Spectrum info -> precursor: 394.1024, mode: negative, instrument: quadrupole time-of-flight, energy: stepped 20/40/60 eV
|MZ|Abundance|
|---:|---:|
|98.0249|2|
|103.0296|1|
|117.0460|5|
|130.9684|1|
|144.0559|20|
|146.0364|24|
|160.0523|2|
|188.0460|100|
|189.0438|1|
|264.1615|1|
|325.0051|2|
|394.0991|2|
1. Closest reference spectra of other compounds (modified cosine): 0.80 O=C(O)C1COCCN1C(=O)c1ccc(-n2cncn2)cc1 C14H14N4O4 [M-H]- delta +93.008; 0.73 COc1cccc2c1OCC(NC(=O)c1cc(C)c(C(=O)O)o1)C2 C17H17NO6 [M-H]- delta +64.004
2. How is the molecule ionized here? [M+HCOO]-
3. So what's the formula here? C17H14F3N3O2
4. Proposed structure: O=c1c2ccncc2ncn1CC(O)Cc1ccccc1C(F)(F)F
